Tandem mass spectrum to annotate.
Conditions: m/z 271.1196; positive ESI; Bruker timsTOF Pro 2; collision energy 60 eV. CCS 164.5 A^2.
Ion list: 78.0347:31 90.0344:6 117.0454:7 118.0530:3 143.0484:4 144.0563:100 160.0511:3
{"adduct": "[M+H]+", "formula": "C14H14N4O2", "smiles": "COC(c1nc(-c2cnc3ccccn23)no1)C1CC1"}
